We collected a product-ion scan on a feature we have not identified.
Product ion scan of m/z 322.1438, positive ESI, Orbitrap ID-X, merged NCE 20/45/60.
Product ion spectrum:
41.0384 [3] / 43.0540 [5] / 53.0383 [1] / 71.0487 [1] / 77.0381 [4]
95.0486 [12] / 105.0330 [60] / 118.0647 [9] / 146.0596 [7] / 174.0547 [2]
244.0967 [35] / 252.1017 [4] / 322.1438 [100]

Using [M+H]+, the arithmetic 322.1438 - 1.0073 gives 321.1365 Da for M.
Accurate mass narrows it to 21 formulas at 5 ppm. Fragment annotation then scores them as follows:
C20H19NO3 +0.1 ppm, 100%
C10H17F2N7O3 +1.3 ppm, 93%
C13H19N7OS -2.0 ppm, 100%
C15H20ClN5O +2.8 ppm, 100%
C17H20FNO4 -3.5 ppm, 97%
Coverage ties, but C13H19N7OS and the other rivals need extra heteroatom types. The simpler C20H19NO3 is right (+0.1 ppm; RDBE 12).
Top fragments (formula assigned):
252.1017 C16H14NO2+, loss of C4H6O
244.0967 C14H14NO3+, loss of benzene (C6H6)
146.0596 C9H8NO+, loss of C11H12O2
118.0647 C8H8N+, loss of C12H12O3
105.0330 C7H5O+, loss of C13H15NO2; benzoyl
77.0381 C6H5+, loss of C14H15NO3; phenyl
43.0540 C3H7+, loss of C17H13NO3
Class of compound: Organic oxygen compounds > Organooxygen compounds
Formula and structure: C20H19NO3; Cc1c(C(=O)c2ccccc2)oc2cc(NC(=O)C(C)C)ccc12
